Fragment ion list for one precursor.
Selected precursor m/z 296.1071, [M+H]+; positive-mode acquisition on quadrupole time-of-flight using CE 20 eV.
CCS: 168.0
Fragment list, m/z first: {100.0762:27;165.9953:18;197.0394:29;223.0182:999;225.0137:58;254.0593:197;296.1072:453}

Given [M+H]+, one obtains M = 296.1071 - 1.0073 = 295.0998 Da.
Taking C13H17N3O3S from the 34 candidates at 10 ppm (+2.6 ppm error, RDBE 7).
Proposed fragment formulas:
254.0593 C10H12N3O3S+, loss of propene (C3H6)
223.0182 C9H7N2O3S+, loss of C4H11N
Each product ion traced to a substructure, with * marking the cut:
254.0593 *N(C)C(=O)c1cc2c(=O)n(C)c(=O)n(C)c2s1
223.0182 *C(=O)c1cc2c(=O)n(C)c(=O)n(C)c2s1
It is N,1,3-trimethyl-2,4-dioxo-N-(propan-2-yl)-1H,2H,3H,4H-thieno[2,3-d]pyrimidine-6-carboxamide, C13H17N3O3S; SMILES string CC(C)N(C)C(=O)c1cc2c(=O)n(C)c(=O)n(C)c2s1.
